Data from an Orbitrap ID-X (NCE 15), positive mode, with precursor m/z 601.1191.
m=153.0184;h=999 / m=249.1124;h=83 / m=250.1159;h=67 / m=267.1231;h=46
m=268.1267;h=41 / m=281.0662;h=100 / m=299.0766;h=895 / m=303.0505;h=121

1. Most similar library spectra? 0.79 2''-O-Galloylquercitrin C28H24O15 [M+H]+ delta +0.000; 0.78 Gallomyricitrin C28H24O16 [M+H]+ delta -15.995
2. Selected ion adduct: [M+H]+
3. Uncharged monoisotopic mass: 600.1115
4. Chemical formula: C28H24O15
5. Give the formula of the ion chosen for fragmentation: C28H25O15+
6. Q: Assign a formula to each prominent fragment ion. 303.0505 C15H11O7+; 299.0766 C13H15O8+; 281.0662 C13H13O7+; 153.0184 C7H5O4+
7. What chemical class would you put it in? Flavonoid glycosides
8. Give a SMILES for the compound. CC1OC(Oc2c(-c3ccc(O)c(O)c3)oc3cc(O)cc(O)c3c2=O)C(O)C(OC(=O)c2cc(O)c(O)c(O)c2)C1O
9. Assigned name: 3''-Galloylquercitrin
